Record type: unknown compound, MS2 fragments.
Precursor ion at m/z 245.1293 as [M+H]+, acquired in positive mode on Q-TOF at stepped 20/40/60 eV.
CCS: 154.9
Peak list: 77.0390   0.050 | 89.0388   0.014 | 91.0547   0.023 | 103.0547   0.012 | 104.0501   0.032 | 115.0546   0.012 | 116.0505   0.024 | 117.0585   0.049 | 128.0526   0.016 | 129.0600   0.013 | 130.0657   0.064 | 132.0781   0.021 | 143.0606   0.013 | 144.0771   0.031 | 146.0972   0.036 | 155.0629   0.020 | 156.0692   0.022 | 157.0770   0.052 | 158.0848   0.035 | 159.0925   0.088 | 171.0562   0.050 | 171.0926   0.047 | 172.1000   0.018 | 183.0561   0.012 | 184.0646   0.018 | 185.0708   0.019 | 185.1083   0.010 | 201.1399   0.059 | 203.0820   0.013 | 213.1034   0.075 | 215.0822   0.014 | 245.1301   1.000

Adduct [M+H]+ -> M = 245.1293 - 1.0073 = 244.1220 Da
Neutral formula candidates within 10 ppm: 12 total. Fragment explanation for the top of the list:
C7H16N8S +0.7 ppm, 12%
C6H18ClFN6O +2.3 ppm, 19%
C14H16N2O2 +3.5 ppm, 75%
C9H17ClN6 +7.0 ppm, 14%
C7H13FN8O +9.8 ppm, 63%
Assigning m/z 213.1034 as C13H13N2O+ works for C14H16N2O2; the same peak has no subformula in C7H13FN8O.
Fragment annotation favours C14H16N2O2, with a +3.5 ppm error and RDBE of 8.
Assigned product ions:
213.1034 C13H13N2O+, loss of methanol (CH4O)
201.1399 C13H17N2+, loss of carbon dioxide (CO2)
171.0926 C11H11N2+, loss of C3H6O2
171.0562 C10H7N2O+, loss of C4H10O
159.0925 C10H11N2+, loss of C4H6O2
157.0770 C10H9N2+, loss of C4H8O2
77.0390 C6H5+, loss of C8H12N2O2; phenyl
Substructure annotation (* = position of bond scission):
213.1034 *C(=O)c1cnn(-c2ccccc2)c1CCC
171.0926 *CCc1c(*)cnn1-c1ccccc1
171.0562 *C(=O)c1cnn(-c2ccccc2)c1*
159.0925 *Cc1c(*)cnn1-c1ccccc1
Our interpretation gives methyl 1-phenyl-5-propyl-1H-pyrazole-4-carboxylate (C14H16N2O2): CCCc1c(C(=O)OC)cnn1-c1ccccc1
